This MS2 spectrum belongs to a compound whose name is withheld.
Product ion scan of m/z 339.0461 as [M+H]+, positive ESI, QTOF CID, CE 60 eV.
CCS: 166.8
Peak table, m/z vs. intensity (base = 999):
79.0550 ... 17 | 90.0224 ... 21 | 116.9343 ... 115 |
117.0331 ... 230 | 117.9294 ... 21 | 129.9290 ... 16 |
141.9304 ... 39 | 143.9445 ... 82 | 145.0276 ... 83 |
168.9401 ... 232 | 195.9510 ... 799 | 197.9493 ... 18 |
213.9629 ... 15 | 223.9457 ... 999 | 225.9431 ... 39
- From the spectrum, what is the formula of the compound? C13H15BrN4O2
- functional_groups: amide; pyrazole; pyrimidine; aryl bromide
- Give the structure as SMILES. CC1(C)OCCC1NC(=O)c1cnn2cc(Br)cnc12
